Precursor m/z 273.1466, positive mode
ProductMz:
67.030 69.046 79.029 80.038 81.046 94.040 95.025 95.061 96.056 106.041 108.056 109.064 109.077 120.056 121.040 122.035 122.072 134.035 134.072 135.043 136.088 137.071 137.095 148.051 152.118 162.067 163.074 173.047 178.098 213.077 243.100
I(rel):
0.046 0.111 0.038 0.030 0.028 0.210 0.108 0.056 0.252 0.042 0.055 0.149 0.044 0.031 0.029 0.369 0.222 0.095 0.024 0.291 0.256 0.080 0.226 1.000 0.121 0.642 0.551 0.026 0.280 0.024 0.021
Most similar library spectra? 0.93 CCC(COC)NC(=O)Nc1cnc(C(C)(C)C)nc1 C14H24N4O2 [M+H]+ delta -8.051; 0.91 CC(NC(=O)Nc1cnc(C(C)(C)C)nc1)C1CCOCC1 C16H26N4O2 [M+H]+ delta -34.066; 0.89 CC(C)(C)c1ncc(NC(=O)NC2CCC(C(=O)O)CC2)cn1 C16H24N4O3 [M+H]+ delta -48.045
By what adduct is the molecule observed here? [M+H]+
Candidate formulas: C10H17FN6O2 (-1.4 ppm), C12H20F4O2 (-2.3 ppm), C13H16N6O (+2.8 ppm), C10H20N6OS (-9.6 ppm); 18 CHNOPSFCl formulas within 10 ppm
Proposed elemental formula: C13H16N6O
Deduce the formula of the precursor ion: C13H17N6O+
Candidate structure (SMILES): CC(C)(C)c1ncc(NC(=O)c2nccnc2N)cn1
Instrument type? Bruker timsTOF Pro 2
CE: 60 eV
Collision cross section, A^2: 167.9
